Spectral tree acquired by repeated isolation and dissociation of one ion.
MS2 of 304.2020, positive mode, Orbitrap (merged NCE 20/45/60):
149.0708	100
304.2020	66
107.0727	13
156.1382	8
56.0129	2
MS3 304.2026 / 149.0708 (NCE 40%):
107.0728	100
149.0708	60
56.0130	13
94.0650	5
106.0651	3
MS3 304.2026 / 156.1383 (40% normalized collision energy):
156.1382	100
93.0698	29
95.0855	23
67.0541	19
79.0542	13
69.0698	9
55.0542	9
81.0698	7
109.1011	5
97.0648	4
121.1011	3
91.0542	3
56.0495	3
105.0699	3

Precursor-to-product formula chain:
C17H26N3O2+, minus C9H17NO gives C8H9N2O+
C17H26N3O2+, minus C8H8N2O gives C9H18NO+
Adduct: [M+H]+
Formula: C17H25N3O2
Smiles: Cc1cncc(CNC(=O)N2CCCC3(CCOCC3)C2)c1
